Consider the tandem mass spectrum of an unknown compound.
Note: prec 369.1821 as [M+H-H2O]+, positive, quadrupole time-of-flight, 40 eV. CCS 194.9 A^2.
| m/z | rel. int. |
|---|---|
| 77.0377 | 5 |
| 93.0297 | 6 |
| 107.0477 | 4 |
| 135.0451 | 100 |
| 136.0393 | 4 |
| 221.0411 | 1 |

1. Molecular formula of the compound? C21H26N2O5
2. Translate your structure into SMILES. C(C)Oc1cc(CNC(=O)C2CCCCN2C(=O)c2ccco2)ccc1OC
